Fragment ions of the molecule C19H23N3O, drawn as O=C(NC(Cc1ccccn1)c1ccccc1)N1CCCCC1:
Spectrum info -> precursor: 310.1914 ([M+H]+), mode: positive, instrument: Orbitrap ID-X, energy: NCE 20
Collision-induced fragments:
86.0964 38 C5H12N+
182.0965 72 C13H12N+
225.1024 100 C14H13N2O+
310.1915 2 C19H24N3O+
